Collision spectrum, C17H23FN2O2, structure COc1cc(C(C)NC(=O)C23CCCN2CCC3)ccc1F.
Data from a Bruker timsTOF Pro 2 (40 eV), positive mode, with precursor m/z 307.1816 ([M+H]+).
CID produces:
153.0718,284 C9H10FO+
138.0482,74 C8H7FO+
110.0972,999 C7H12N+
103.0549,32
